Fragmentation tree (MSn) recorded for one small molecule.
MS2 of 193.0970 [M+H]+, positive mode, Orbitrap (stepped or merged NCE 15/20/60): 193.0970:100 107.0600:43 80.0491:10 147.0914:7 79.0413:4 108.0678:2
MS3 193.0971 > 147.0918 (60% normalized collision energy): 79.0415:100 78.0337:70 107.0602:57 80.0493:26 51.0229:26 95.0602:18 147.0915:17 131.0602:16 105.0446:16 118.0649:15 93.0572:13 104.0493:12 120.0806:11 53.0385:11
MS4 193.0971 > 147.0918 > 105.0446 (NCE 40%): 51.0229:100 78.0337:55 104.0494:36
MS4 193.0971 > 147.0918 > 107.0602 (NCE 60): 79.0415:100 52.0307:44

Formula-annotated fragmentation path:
C10H13N2O2+ -(CH2O2)-> C9H11N2+ -(C3H6)-> C6H5N2+
C10H13N2O2+ -(CH2O2)-> C9H11N2+ -(C3H4)-> C6H7N2+
Question: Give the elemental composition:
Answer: C10H12N2O2
Question: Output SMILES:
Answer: c1cc(N2CCC(C(=O)O)C2)ccn1
